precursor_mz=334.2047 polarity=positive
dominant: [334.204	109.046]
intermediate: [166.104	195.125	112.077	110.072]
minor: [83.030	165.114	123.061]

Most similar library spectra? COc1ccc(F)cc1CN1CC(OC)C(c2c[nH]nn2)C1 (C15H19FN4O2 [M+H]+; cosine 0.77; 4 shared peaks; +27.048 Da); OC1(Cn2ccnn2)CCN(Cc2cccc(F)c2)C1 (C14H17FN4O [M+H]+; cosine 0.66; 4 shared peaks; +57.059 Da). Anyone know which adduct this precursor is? [M+H]+. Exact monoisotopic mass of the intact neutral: 333.1965. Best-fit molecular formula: C17H24FN5O. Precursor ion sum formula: C17H25FN5O+. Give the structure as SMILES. CN(CCN1CCOC(c2nncn2C)C1)Cc1ccc(F)cc1. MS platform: Bruker timsTOF Pro 2. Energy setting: stepped 20/40/60 eV. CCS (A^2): 171.0.
